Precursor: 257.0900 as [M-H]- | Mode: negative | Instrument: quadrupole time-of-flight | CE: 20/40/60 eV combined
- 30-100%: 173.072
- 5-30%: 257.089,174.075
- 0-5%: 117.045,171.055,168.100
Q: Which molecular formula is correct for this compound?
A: C12H13F3N2O
Q: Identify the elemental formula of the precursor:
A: C12H12F3N2O-
Q: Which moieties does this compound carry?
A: amide; aniline nitrogen; benzene ring; trifluoromethyl
Q: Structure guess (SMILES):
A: O=C(CC(F)(F)F)Nc1ccc2c(c1)CCCN2
